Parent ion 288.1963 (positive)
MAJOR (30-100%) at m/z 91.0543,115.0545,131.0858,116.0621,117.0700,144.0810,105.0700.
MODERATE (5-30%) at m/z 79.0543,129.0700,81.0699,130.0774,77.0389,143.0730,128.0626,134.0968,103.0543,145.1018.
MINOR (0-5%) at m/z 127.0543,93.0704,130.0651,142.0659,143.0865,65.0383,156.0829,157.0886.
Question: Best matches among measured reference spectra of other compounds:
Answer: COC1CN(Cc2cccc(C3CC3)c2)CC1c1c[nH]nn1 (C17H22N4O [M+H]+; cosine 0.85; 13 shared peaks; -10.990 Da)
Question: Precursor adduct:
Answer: [M+H]+
Question: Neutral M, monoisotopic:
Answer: 287.1885
Question: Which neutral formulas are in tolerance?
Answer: C18H25NO2 (+1.7 ppm), C15H26FNO3 (-2.3 ppm), C13H26ClN5 (+4.7 ppm), C13H25F4NO (+6.3 ppm); 7 CHNOPSFCl formulas within 10 ppm
Question: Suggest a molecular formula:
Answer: C18H25NO2
Question: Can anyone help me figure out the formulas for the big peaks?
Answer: 144.0810 C10H10N+, 131.0858 C10H11+, 117.0700 C9H9+, 116.0621 C9H8+, 115.0545 C9H7+, 105.0700 C8H9+, 91.0543 C7H7+, 79.0543 C6H7+
Question: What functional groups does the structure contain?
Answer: amide; alcohol; benzene ring
Question: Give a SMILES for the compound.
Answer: Cc1cccc(C2(C(=O)NC3CCC(O)CC3)CCC2)c1
Question: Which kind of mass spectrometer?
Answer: Bruker timsTOF Pro 2
Question: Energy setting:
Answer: 60 eV
Question: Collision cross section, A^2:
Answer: 173.0
